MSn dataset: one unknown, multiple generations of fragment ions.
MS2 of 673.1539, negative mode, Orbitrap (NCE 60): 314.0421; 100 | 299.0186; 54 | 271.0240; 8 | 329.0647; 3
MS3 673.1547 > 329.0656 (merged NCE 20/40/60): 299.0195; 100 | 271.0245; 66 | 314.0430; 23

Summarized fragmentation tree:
C29H34ClO16- -(C12H21ClO9)-> C17H13O7-
Q: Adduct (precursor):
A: [M+Cl]-
Q: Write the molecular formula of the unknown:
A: C29H34O16
Q: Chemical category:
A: Flavonoids
Q: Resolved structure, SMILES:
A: C1(O)C(COC2OC(C)C(O)C(O)C2O)OC(Oc2c(-c3ccc(OC)c(O)c3)oc3cc(OC)cc(O)c3c2=O)C(O)C1O
Q: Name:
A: Ombuoside
Q: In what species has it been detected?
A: Gynostemma pentaphyllum
